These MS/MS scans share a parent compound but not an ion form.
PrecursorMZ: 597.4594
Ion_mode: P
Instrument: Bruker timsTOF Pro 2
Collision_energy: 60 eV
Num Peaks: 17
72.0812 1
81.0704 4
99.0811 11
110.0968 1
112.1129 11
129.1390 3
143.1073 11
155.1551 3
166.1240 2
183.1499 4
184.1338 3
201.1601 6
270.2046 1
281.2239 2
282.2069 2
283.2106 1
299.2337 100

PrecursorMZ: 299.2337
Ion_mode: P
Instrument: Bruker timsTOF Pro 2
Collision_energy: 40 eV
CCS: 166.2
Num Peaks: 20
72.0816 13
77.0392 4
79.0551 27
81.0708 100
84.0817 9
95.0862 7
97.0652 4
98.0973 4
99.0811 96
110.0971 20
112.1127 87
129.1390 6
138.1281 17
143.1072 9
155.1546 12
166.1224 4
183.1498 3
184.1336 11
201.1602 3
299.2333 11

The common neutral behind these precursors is 298.2261 from 597.4594 as [2M+H]+, 298.2264 from 299.2337 as [M+H]+.
Question: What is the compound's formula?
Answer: C16H30N2O3
Question: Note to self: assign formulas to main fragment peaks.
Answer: from the [M+H]+ precursor, 112.1127 C7H14N+; 110.0971 C7H12N+; 99.0811 C6H11O+; 81.0708 C6H9+; 79.0551 C6H7+
Question: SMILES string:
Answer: CC(OCC1CCCCO1)C(=O)N1CCCC(C(C)N)C1
